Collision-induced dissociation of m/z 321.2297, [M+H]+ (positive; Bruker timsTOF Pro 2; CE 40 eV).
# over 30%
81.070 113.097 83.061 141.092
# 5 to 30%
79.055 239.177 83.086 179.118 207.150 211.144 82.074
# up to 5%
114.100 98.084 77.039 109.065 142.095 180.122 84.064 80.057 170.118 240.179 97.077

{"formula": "C17H28N4O2", "smiles": "COCCC1(C(=O)N2CCN(C)C(c3nccn3C)C2)CCC1"}
